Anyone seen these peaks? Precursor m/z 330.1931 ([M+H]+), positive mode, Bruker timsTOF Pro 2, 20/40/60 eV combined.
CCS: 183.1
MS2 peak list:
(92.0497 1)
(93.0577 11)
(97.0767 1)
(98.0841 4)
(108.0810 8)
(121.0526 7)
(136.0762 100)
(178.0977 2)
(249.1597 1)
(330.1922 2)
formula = C17H23N5O2
groups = amide; lactam; pyrazole
smiles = CCc1c(C(=O)NC2CCC(=O)NC2c2ccnn2C)ccn1C
